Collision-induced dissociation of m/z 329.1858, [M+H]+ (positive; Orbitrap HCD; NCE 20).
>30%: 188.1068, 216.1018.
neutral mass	328.1787
formula	C19H24N2O3
fragments	216.1018 C13H14NO2+; 188.1068 C12H14NO+
groups	amide; lactam; benzene ring
smiles	O=C(NCC1C2COCC12)C(c1ccccc1)N1CCCCC1=O
